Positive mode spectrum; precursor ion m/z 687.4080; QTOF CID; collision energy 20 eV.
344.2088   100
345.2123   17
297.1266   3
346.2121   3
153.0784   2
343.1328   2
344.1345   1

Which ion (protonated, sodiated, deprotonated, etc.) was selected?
[2M+H]+
Write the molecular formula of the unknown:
C18H25N5O2
Key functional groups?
urea, benzene ring, morpholine
SMILES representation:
CCn1cnnc1CNC(=O)N1CCOC(CCc2ccccc2)C1
Molecule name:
N-[(4-ethyl-4H-1,2,4-triazol-3-yl)methyl]-2-(2-phenylethyl)morpholine-4-carboxamide
